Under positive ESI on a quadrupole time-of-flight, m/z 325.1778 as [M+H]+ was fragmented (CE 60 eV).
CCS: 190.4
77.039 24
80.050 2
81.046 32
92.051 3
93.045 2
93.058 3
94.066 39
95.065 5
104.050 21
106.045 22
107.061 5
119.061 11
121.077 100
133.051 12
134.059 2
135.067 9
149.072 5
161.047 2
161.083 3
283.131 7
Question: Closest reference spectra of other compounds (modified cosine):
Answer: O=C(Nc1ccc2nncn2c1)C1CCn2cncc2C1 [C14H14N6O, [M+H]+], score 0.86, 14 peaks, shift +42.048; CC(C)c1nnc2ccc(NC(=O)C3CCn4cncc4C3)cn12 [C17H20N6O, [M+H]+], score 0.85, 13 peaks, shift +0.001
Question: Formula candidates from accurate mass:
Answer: C17H20N6O (+2.0 ppm), C9H24N8O3S (+4.1 ppm), C22H22F2 (+4.8 ppm), C14H26F2N2O2S (+6.8 ppm); 35 CHNOPSFCl formulas within 10 ppm
Question: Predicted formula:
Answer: C17H20N6O
Question: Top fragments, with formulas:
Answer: 283.131 C14H15N6O+, 135.067 C6H7N4+, 133.051 C6H5N4+, 121.077 C7H9N2+, 119.061 C7H7N2+, 104.050 C7H6N+, 94.066 C6H8N+, 81.046 C4H5N2+
Question: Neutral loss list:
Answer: C3H6 (propene) to 283.131
Question: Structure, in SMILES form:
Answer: C1CC(C(=O)Nc2cnc3c(cnn3C(C)C)c2)Cc2cncn21
